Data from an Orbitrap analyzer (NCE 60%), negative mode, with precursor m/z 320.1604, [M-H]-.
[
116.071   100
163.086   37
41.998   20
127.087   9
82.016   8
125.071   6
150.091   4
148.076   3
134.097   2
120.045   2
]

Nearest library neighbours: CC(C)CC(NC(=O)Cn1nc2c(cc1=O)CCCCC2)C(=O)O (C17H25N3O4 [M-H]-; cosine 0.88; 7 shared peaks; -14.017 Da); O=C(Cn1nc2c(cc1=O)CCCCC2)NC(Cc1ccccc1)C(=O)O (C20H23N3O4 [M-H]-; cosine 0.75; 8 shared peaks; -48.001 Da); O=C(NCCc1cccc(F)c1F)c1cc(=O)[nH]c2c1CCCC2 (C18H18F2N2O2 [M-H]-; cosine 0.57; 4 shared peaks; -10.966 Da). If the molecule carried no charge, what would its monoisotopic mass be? 321.1689. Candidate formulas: C17H24FN3S (+0.6 ppm), C16H26ClF2NO (+1.8 ppm), C16H23N3O4 (-3.7 ppm); 12 CHNOPSFCl formulas within 5 ppm. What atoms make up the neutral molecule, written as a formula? C16H23N3O4. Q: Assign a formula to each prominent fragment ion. 163.086 C9H11N2O-, 116.071 C5H10NO2-, 41.998 CNO-. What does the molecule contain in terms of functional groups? carboxylic acid; amide. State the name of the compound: 3-Methyl-2-(2-(3-oxo-2H,3H,5H,6H,7H,8H,9H-cyclohepta(C)pyridazin-2-YL)acetamido)butanoic acid. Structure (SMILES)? C(C(=O)NC(C(=O)O)C(C)C)n1nc2c(cc1=O)CCCCC2.
